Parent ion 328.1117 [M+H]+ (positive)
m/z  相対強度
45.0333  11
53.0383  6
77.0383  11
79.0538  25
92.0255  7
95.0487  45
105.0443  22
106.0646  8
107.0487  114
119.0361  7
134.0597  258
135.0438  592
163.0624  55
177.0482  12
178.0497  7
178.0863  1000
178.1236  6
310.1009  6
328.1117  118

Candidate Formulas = C17H17N3O2S (+0.8 ppm), C15H19FNO4P (+2.6 ppm), C8H17F4N3O6 (-2.8 ppm); 28 CHNOPSFCl formulas within 5 ppm
Formula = C17H17N3O2S
Fragments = 178.0863 C10H12NO2+, 163.0624 C9H9NO2+, 135.0438 C8H7O2+, 134.0597 C8H8NO+, 107.0487 C7H7O+, 95.0487 C6H7O+
Diagnostic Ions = 135.0438 = methylenedioxybenzyl or methoxybenzoyl
Groups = amide; methoxy; benzene ring; thiophene; pyrazole
Smiles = COc1ccccc1C(=O)NCCn1ccc(-c2cccs2)n1
Instrument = Orbitrap ID-X
Collision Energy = merged NCE 20/30/60
